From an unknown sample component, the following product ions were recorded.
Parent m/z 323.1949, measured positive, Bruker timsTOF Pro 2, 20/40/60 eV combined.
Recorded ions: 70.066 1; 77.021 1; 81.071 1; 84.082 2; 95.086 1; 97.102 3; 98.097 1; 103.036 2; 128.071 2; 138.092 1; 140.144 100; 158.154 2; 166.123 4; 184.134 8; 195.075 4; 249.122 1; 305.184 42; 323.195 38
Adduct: [M+H]+
What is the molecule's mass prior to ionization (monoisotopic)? 322.1868
Best-matching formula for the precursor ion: C15H26F3N2O2+
Can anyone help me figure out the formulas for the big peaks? 305.184 C15H24F3N2O+, 184.134 C10H18NO2+, 140.144 C9H18N+
Composition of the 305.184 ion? C15H24F3N2O+
What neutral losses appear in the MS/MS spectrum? H2O (water) to 305.184
What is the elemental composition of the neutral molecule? C15H25F3N2O2
Double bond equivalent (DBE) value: 3
Contained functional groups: alcohol; urea; piperidine; trifluoromethyl
Deduced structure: CC(C)(C)C1CCN(C(=O)NC(C2CC2)C(F)(F)F)CC1O
